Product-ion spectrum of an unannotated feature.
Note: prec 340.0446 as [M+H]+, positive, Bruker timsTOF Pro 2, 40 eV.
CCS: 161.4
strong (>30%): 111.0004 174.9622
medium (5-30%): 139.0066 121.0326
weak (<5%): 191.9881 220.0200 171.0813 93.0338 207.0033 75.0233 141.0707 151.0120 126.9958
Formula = C12H18ClNO4S2
Smiles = CCN(C(C)CS(C)(=O)=O)S(=O)(=O)c1ccccc1Cl
Name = 2-chloro-N-ethyl-N-(1-methanesulfonylpropan-2-yl)benzene-1-sulfonamide
